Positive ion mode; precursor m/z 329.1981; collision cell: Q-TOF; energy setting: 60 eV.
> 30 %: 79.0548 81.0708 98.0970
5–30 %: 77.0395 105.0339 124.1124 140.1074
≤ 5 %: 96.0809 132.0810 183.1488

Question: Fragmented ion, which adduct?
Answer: [M+H]+
Question: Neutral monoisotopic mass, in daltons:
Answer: 328.1899
Question: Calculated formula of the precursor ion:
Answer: C18H25N4O2+
Question: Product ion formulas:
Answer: 98.0970 C6H12N+; 81.0708 C6H9+; 79.0548 C6H7+
Question: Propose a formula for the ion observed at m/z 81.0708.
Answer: C6H9+
Question: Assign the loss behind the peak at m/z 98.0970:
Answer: C12H13N3O2
Question: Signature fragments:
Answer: 77.0395 = phenyl
Question: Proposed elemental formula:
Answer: C18H24N4O2
Question: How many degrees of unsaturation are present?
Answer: 9
Question: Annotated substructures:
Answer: amide, secondary amine, benzene ring
Question: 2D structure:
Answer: C1(NC(C)c2noc(-c3ccccc3)n2)CCC(NC(C)=O)CC1
Question: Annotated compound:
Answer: N-(4-{[1-(5-phenyl-1,2,4-oxadiazol-3-yl)ethyl]amino}cyclohexyl)acetamide
